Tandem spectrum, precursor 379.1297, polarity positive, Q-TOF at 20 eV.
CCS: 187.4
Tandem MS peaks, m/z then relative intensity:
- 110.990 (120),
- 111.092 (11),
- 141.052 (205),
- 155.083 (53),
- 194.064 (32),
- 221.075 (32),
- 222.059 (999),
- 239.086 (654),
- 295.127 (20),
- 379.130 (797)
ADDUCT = [M+H]+
NEUTRAL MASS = 378.1214
PRECURSOR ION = C19H21F2N2O2S+
FRAGMENTS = 222.059 C11H12NO2S+, 155.083 C7H11N2O2+, 141.052 C8H7F2+, 110.990 C5H3OS+
FORMULA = C19H20F2N2O2S
RDBE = 10
GROUPS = amide, benzene ring, piperidine, thiophene, aryl fluoride
SMILES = CC(NC(=O)C1CCCN(C(=O)c2cccs2)C1)c1ccc(F)cc1F
NAME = N-[1-(2,4-difluorophenyl)ethyl]-1-(thiophene-2-carbonyl)piperidine-3-carboxamide
